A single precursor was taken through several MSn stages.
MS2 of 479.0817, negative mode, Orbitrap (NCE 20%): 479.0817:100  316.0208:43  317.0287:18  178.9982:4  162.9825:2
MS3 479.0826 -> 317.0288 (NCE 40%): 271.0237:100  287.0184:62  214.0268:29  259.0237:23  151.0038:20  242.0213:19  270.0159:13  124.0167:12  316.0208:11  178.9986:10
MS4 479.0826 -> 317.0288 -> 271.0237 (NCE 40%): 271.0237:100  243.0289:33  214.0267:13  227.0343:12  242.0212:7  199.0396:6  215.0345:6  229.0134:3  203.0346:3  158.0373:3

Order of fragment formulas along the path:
C21H19O13- -(C6H10O5)-> C15H9O8- -(CH2O2)-> C14H7O6-
Adduct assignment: [M-H]-
Give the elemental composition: C21H20O13
npclassifier: Shikimates and Phenylpropanoids; Flavonoids
Canonical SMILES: O=c1c(OC2OC(CO)C(O)C(O)C2O)c(-c2cc(O)c(O)c(O)c2)oc2cc(O)cc(O)c12
Title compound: myricetin-3-O-hexoside
